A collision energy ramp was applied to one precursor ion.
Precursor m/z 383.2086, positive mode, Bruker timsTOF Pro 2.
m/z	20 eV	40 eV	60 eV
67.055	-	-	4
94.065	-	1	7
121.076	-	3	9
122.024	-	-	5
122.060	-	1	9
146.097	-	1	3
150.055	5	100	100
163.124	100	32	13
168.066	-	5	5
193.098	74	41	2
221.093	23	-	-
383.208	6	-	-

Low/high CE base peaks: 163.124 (C10H15N2+) / 150.055 (C8H8NO2+).
Precursor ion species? [M+H]+. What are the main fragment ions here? 221.093 C11H13N2O3+, 193.098 C10H13N2O2+, 163.124 C10H15N2+, 150.055 C8H8NO2+. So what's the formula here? C21H26N4O3. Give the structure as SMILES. CC(NC(=O)c1coc(C2CCC2)n1)C(=O)Nc1cccc(N2CCCC2)c1.
